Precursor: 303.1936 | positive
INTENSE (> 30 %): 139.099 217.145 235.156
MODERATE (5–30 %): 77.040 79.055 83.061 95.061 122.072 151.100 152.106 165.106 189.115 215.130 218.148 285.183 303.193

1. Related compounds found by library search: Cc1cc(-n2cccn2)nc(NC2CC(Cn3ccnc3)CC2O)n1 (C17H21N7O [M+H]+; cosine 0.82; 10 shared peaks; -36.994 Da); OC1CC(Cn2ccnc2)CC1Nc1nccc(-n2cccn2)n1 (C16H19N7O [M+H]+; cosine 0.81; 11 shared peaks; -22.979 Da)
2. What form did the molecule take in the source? [M+H]+
3. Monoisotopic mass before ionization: 302.1855
4. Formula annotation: C15H22N6O
5. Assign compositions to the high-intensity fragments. 235.156 C12H19N4O+; 217.145 C12H17N4+; 139.099 C6H11N4+; 122.072 C6H8N3+; 79.055 C6H7+
6. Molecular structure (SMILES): CNc1nc(C)cc(NC2CC(Cn3cccn3)CC2O)n1
7. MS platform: Bruker timsTOF Pro 2
8. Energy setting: 40 eV
9. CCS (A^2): 173.4
